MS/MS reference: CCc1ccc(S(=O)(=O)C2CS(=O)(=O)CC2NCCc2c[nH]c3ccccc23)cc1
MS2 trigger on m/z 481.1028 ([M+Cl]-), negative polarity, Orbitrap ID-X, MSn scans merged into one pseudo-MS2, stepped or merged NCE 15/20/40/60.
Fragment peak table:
[63.9621, 485][O2S-] [169.0318, 999] [185.1072, 406] [445.1257, 204][C22H25N2O4S2-] [481.1008, 223]
